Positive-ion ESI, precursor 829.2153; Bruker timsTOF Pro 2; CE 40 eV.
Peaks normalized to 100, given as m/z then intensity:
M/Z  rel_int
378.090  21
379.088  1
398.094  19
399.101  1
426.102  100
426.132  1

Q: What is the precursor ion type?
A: [2M+Na]+
Q: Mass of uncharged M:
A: 403.1117
Q: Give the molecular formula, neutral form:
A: C16H12F3N9O
Q: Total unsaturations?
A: 14
